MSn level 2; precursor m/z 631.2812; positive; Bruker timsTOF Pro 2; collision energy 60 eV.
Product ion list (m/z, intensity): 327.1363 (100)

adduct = [2M+Na]+
formula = C13H24N2O4S
precursor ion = C26H48N4NaO8S2+
rdbe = 3
